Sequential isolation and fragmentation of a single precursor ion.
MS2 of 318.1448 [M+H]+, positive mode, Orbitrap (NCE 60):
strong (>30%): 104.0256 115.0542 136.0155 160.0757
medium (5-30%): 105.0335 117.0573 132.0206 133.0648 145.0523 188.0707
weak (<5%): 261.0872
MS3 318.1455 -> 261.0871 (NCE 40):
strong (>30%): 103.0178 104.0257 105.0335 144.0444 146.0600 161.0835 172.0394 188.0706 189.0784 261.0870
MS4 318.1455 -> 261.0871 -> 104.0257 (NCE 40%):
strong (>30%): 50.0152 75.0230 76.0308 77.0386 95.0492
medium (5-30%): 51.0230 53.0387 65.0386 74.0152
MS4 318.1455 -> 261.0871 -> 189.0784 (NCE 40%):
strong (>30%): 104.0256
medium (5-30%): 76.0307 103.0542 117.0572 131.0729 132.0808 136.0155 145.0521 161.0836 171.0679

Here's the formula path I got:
C16H20N3O4+ -(C3H7N)-> C13H13N2O4+ -(C6H9N2O3)-> C7H4O+
C16H20N3O4+ -(C3H7N)-> C13H13N2O4+ -(C2H2NO2)-> C11H11NO2+
Formula	C16H19N3O4
Name	4-[4-(cyclopropylcarbamoyl)benzoyl]morpholine-2-carboxamide
Smiles	C1COC(C(N)=O)CN1C(=O)c1ccc(C(=O)NC2CC2)cc1
